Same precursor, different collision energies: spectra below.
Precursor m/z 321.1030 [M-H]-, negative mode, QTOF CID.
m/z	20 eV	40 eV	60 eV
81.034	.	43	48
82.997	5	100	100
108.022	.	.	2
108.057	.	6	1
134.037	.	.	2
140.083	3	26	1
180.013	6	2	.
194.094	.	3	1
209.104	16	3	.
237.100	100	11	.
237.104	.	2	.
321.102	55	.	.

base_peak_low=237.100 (C10H13N4O3-); base_peak_high=82.997 (C4H3S-)
FRAGMENTS: 237.100 C10H13N4O3-; 209.104 C9H13N4O2-; 140.083 C6H10N3O-; 82.997 C4H3S-
FORMULA: C14H18N4O3S
SMILES: COCCn1ccc(NC(=O)C(C)NC(=O)c2cccs2)n1
